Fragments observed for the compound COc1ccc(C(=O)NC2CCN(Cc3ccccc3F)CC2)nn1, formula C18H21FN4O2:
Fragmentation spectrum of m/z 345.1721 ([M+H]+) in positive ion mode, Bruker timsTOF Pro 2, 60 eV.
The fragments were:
83.0295 / 0.09 | 109.0451 / 1.00 <C7H6F+>
